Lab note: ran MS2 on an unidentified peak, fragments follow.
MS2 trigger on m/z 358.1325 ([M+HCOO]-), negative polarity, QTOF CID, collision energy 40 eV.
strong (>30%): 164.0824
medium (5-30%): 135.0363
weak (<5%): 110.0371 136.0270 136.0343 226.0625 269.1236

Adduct [M+HCOO]- -> M = 358.1325 - 44.9982 = 313.1343 Da
The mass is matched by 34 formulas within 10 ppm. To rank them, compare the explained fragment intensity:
C16H16FN5O +1.3 ppm, 100%
C16H19N5S -5.8 ppm, 100%
C15H23NO4S -1.5 ppm, 99%
C13H17F2N5O2 -2.3 ppm, 99%
C11H19N7O2S +7.0 ppm, 99%
Tie-break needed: C16H16FN5O = C16H19N5S on fragment coverage. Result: C16H16FN5O (+1.3 ppm, RDBE 11).
Main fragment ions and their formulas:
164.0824 C8H10N3O-, loss of C9H7FN2O2
135.0363 C7H4FN2-, loss of C10H13N3O3
Fragments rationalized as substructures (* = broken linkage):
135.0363 *N(*)c1cccc(F)c1C#N
Structure: Cn1cc(C2CN(c3cccc(F)c3C#N)CC2C(N)=O)cn1 (C16H16FN5O).
